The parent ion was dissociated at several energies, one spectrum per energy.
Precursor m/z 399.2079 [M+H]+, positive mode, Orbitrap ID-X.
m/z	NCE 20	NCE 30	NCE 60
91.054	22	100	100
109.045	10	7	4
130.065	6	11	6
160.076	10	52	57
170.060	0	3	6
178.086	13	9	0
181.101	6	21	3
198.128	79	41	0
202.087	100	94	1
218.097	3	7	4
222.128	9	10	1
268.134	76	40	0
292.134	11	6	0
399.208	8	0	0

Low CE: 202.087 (C12H12NO2+) most intense. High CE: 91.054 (C7H7+) most intense.
{"fragments": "292.134 C19H18NO2+, 268.134 C17H18NO2+, 202.087 C12H12NO2+, 198.128 C14H16N+, 181.101 C14H13+, 178.086 C10H12NO2+, 160.076 C10H10NO+, 130.065 C9H8N+", "formula": "C26H26N2O2", "smiles": "COC(=O)C(Cc1c[nH]c2ccccc12)N(Cc1ccccc1)Cc1ccccc1", "name": "TRPM8 antagonist 2"}
